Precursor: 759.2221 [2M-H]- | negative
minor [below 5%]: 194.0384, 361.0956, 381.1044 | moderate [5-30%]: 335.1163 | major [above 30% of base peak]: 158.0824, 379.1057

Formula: C18H21ClN2O5
Give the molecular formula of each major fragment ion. 379.1057 C18H20ClN2O5-; 335.1163 C17H20ClN2O3-; 158.0824 C7H12NO3-
Can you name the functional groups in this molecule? carboxylic acid, amide, lactam, benzene ring, aryl chloride
Can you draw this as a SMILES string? O=C(O)CN(C(=O)C1CCN(c2ccc(Cl)cc2)C1=O)C1CCOCC1
Which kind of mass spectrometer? Bruker timsTOF Pro 2
CE: 20/40/60 eV combined
CCS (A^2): 272.1
